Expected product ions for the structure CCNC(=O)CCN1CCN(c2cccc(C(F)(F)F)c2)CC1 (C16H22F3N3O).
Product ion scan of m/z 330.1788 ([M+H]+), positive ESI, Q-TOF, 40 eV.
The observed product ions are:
data <- data.frame(masses = c(243.111, 228.087, 215.079, 200.069, 172.038, 70.065),
  heights = c(89, 27, 3, 100, 23, 30))
